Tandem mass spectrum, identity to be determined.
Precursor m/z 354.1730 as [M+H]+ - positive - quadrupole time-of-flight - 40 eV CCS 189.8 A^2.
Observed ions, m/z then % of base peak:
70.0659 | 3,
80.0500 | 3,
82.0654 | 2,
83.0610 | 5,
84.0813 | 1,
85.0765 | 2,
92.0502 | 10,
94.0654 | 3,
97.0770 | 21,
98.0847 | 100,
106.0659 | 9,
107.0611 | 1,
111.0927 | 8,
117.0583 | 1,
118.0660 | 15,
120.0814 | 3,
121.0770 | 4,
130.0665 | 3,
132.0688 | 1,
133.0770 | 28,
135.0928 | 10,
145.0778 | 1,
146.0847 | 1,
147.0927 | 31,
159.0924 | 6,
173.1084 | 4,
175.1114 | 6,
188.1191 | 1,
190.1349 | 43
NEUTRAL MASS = 353.1652
PRECURSOR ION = C19H21FN5O+
FRAGMENTS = 111.0927 C6H11N2+, 98.0847 C5H10N2+, 97.0770 C5H9N2+
FORMULA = C19H20FN5O
RDBE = 12
GROUPS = tertiary amine, benzene ring, pyridine, piperazine, aryl fluoride
NAME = 1-{[3-(4-fluorophenyl)-1,2,4-oxadiazol-5-yl]methyl}-4-[(pyridin-2-yl)methyl]piperazine
SMILES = Fc1ccc(-c2noc(CN3CCN(Cc4ccccn4)CC3)n2)cc1
